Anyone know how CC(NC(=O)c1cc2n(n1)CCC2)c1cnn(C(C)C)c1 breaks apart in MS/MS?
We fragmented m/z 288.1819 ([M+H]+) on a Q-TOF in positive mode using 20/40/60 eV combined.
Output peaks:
low [below 5%]: 77.040
mid [5-30%]: 152.083 [C7H10N3O+],178.099 [C9H12N3O+],288.183 [C15H22N5O+]
high [above 30% of base peak]: 95.062 [C5H7N2+],135.056 [C7H7N2O+],137.109 [C8H13N2+]
